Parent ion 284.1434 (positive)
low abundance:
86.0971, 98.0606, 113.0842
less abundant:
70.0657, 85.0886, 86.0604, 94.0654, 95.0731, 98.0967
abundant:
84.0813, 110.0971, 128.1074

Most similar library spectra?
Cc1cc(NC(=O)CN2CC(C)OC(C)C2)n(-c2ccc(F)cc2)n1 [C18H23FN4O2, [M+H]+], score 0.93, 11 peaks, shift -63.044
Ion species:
[M+H]+
Composition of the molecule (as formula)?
C13H21N3O2S
Calculated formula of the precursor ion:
C13H22N3O2S+
Key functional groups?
amide; tertiary amine; morpholine; thiazole
Putative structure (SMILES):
s1c(NC(=O)CN2CC(C)OC(C)C2)nc(C)c1C
Which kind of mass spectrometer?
Bruker timsTOF Pro 2
CE:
60 eV
Collision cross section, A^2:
167.8
